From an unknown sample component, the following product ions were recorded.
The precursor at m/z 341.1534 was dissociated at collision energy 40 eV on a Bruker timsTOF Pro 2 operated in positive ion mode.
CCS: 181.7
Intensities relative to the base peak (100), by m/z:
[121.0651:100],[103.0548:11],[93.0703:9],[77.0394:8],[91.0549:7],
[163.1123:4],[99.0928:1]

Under [M+H]+, neutral M equals 341.1534 - 1.0073 = 340.1461 Da.
Mass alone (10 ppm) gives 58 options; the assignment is C16H24N2O4S, error +1.3 ppm, RDBE 6.
Going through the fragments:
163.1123 C11H15O+, loss of C5H10N2O3S
121.0651 C8H9O+, loss of C8H16N2O3S
103.0548 C8H7+, loss of C8H18N2O4S
93.0703 C7H9+, loss of C9H16N2O4S
91.0549 C7H7+, loss of C9H18N2O4S; benzyl/tropylium
77.0394 C6H5+, loss of C10H20N2O4S; phenyl
Substructures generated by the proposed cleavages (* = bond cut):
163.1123 *CCc1ccc(OC(C)C)cc1
103.0548 *CCc1ccc(*)cc1
93.0703 *Cc1ccc(*)cc1
91.0549 *Cc1ccc(*)cc1
Here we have 2-methyl-1,1-dioxo-N-{2-[4-(propan-2-yloxy)phenyl]ethyl}-1lambda6,2-thiazolidine-5-carboxamide, C16H24N2O4S, whose SMILES is CC(C)Oc1ccc(CCNC(=O)C2CCN(C)S2(=O)=O)cc1.
